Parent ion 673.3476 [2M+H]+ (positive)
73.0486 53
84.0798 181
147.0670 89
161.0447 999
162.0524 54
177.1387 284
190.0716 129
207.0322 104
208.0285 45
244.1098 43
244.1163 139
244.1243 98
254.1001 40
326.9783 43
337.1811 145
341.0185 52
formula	C18H20N6O
rdbe	12
groups	amide; aniline nitrogen; benzene ring; piperidine; pyrimidine
smiles	O=C(Cc1nc2ncccn2n1)N1CCC(Nc2ccccc2)CC1
instrument	Bruker timsTOF Pro 2
collision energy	60 eV
ccs	240.4
